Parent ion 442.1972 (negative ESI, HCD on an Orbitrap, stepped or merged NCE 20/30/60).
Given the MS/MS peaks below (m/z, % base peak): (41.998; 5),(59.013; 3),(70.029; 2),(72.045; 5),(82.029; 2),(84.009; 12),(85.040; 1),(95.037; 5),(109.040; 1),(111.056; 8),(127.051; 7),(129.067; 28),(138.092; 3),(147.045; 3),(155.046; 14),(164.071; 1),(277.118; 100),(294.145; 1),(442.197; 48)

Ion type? [M-H]-. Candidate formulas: C26H34ClNOS (-1.1 ppm), C14H28F3N9O2S (+1.4 ppm), C13H30ClF4N7O3 (+2.3 ppm), C23H29N3O6 (-2.6 ppm), C23H35ClFNO2S (-3.7 ppm); 66 CHNOPSFCl formulas within 5 ppm. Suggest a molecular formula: C23H29N3O6. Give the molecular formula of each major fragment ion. 277.118 C14H17N2O4-, 155.046 C6H7N2O3-, 129.067 C5H9N2O2-, 127.051 C5H7N2O2-, 111.056 C5H7N2O-, 95.037 C5H5NO-, 84.009 C3H2NO2-, 72.045 C3H6NO-. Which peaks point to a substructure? 59.013 = acetate or sugar cross-ring ion; 41.998 = cyanate. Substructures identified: carboxylic acid, amide, alcohol, benzene ring, pyrrolidine. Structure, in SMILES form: Cc1cc(C(C(=O)N2CC(O)CC2C(=O)NC(CC(=O)O)c2ccccc2)C(C)C)on1. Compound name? VHL Ligand 8.
